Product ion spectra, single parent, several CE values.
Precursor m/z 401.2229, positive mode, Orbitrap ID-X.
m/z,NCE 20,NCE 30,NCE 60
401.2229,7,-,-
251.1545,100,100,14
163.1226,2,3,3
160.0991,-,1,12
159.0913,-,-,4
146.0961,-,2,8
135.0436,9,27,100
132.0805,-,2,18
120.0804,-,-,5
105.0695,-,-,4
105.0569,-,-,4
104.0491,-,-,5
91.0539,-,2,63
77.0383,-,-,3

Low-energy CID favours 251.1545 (C17H19N2+), whereas high-energy CID favours 135.0436 (C8H7O2+).
- What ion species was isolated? [M+H]+
- Assign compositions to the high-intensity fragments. 251.1545 C17H19N2+; 160.0991 C10H12N2+; 135.0436 C8H7O2+; 132.0805 C9H10N+; 91.0539 C7H7+
- Which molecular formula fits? C26H28N2O2
- What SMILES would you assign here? COc1ccc(C(=O)CC(c2ccccc2)N2CCN(c3ccccc3)CC2)cc1
